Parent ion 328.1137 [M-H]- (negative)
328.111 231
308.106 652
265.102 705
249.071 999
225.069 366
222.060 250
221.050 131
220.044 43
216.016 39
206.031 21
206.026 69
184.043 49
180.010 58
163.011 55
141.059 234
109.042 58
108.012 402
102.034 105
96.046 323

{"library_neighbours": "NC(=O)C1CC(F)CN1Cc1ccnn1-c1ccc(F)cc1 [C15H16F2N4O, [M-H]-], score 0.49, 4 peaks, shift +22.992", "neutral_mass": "329.1209", "candidate_formulas": "C14H20FN3O3S (+0.1 ppm), C15H24NO3PS (-1.4 ppm), C10H19N9S2 (+1.5 ppm), C11H18F3N3O5 (+3.4 ppm); 51 CHNOPSFCl formulas within 10 ppm", "formula": "C14H20FN3O3S", "smiles": "CN(C)S(=O)(=O)c1cccc(CN2CC(F)CC2C(N)=O)c1", "instrument": "Bruker timsTOF Pro 2", "collision_energy": "stepped 20/40/60 eV", "ccs": "170.7"}
